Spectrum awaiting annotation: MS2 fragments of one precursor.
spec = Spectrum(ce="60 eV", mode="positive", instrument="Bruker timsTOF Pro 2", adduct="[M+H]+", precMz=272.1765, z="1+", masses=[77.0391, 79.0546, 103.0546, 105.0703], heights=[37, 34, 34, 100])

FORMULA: C16H21N3O
SMILES: COC1CC(c2ncc[nH]2)N(CCc2ccccc2)C1
